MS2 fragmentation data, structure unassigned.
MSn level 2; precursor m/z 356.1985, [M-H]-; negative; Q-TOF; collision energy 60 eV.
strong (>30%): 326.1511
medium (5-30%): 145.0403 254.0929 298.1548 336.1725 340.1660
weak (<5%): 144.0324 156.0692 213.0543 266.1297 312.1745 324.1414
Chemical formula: C20H27N3O3. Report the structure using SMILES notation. CC1C(=O)Nc2cc(C(=O)N3CCC(C4CCCO4)CC3)ccc2N1C.
